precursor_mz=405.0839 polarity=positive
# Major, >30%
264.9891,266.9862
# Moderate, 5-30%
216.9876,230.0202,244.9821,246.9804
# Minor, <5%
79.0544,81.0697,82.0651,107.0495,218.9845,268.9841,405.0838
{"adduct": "[M+H]+", "neutral_mass": "404.0762", "candidate_formulas": "C20H18ClFN2O2S (+1.2 ppm), C18H17N2O7P (-1.8 ppm), C16H14FN6O4P (-7.9 ppm); 242 CHNOPSFCl formulas within 10 ppm", "formula": "C20H18ClFN2O2S", "precursor_ion": "C20H19ClFN2O2S+", "rdbe": "12", "smiles": "O=C1CC2(CN1)CC(NC(=O)c1c(F)cccc1Sc1ccc(Cl)cc1)C2", "instrument": "Bruker timsTOF Pro 2", "collision_energy": "40 eV", "ccs": "192.9"}
